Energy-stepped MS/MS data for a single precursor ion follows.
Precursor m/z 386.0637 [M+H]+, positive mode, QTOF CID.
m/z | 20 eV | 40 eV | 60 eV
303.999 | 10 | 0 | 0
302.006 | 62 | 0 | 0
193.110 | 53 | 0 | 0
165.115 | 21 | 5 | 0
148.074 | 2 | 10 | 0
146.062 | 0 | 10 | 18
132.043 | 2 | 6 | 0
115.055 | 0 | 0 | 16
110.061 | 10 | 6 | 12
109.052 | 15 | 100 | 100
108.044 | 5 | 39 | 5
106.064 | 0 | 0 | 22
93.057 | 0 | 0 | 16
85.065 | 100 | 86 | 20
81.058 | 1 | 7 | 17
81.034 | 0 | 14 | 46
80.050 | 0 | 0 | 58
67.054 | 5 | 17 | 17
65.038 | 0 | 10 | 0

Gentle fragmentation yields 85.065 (C5H9O+) as the main ion, while stronger fragmentation makes 109.052 (C6H7NO+) the main ion.
FRAGMENTS: 302.006 C12H10ClFNO3S+, 193.110 C11H15NO2+, 165.115 C10H15NO+, 148.074 C9H10NO+, 115.055 C9H7+, 109.052 C6H7NO+, 108.044 C6H6NO+, 106.064 C7H8N+
FORMULA: C17H17ClFNO4S
SMILES: O=S(=O)(Nc1cccc(OCC2CCCO2)c1)c1ccc(Cl)cc1F
